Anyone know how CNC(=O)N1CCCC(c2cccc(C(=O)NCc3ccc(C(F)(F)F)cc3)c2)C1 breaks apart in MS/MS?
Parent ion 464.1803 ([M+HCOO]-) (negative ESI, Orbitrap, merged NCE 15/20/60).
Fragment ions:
mz=418.175 int=100 [C22H23F3N3O2-],
mz=44.998 int=40,
mz=200.032 int=12,
mz=464.180 int=11,
mz=361.152 int=10,
mz=387.131 int=9 [C21H18F3N2O2-],
mz=341.146 int=5,
mz=73.040 int=3 [C2H5N2O-],
mz=180.026 int=3,
mz=41.998 int=3 [CNO-]
